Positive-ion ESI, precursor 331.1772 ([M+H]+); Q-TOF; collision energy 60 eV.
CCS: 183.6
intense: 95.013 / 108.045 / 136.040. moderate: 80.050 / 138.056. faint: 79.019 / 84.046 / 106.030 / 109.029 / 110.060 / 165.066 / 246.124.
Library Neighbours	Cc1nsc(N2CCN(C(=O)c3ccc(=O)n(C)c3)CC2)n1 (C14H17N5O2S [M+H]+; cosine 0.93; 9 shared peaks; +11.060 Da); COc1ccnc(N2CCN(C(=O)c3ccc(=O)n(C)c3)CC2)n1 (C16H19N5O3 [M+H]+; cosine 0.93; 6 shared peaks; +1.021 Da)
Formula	C17H22N4O3
Smiles	CC(C)c1nc(C2CCCN(C(=O)c3ccc(=O)n(C)c3)C2)no1
Name	1-methyl-5-{3-[5-(propan-2-yl)-1,2,4-oxadiazol-3-yl]piperidine-1-carbonyl}-1,2-dihydropyridin-2-one
